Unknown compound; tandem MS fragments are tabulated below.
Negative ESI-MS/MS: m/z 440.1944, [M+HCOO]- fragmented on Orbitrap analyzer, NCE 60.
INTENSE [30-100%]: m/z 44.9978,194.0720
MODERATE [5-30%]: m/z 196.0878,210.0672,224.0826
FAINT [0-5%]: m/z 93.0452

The [M+HCOO]- assignment implies a neutral mass of 440.1944 - 44.9982 = 395.1962 Da.
Of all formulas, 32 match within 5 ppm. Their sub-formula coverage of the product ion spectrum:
C21H25N5O3 +1.2 ppm, 100%
C13H26F5N5O3 +1.6 ppm, 84%
C19H27F2N5S +1.7 ppm, 100%
C15H26N9O2P +3.8 ppm, 100%
C11H23F6N9 -4.7 ppm, 92%
Parsimony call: C21H25N5O3 (+1.2 ppm, RDBE 12) beats C19H27F2N5S, which covers the fragments equally but needs more heteroatom kinds.
Formulas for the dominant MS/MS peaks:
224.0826 C13H10N3O-, loss of C9H16N2O4
210.0672 C12H8N3O-, loss of C10H18N2O4
196.0878 C12H10N3-, loss of C10H16N2O5
194.0720 C12H8N3-, loss of C10H18N2O5
Substructures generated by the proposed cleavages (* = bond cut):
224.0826 *Cn1c(=O)n(-c2ccccc2)c2ncccc21
210.0672 *n1c(=O)n(-c2ccccc2)c2ncccc21
Taken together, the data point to N-[3-(MORPHOLIN-4-YL)PROPYL]-2-{2-OXO-3-PHENYL-1H,2H,3H-IMIDAZO[4,5-B]PYRIDIN-1-YL}ACETAMIDE (C21H25N5O3; O=C(Cn1c(=O)n(-c2ccccc2)c2ncccc21)NCCCN1CCOCC1).
